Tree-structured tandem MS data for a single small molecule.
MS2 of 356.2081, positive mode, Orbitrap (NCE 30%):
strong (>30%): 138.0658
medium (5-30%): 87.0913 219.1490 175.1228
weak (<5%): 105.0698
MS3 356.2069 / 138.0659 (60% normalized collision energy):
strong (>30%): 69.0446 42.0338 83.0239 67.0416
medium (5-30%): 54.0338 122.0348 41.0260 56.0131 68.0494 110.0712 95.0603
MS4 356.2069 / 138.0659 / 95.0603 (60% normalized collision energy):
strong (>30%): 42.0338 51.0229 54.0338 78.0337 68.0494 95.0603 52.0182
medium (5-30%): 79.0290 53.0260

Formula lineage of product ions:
C19H26N5O2+, minus C13H18N2O gives C6H8N3O+, minus CHNO gives C5H7N2+
So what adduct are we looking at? [M+H]+
Which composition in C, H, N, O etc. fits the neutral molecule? C19H25N5O2
SMILES: n1c(C)cc(NC(=O)N2CCN(C(=O)Cc3ccc(C)cc3)CC2)n1C
